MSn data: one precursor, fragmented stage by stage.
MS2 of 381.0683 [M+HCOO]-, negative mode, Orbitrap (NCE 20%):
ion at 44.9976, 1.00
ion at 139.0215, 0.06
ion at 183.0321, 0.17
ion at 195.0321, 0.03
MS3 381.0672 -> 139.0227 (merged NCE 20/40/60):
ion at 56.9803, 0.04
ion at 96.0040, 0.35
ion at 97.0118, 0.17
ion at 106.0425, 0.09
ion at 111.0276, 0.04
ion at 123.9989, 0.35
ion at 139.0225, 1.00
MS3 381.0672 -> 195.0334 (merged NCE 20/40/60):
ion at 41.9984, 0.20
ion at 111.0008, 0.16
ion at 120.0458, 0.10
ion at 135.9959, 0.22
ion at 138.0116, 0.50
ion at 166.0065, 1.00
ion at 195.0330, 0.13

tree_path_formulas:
C17H18ClN2O4S- -(C10H11ClN2O3)-> C7H7OS-
C17H18ClN2O4S- -(C8H10O3S)-> C9H8ClN2O-
FORMULA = C16H17ClN2O2S
SMILES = CC(=O)c1ccc(CCNC(=O)NCc2ccc(Cl)cc2)s1
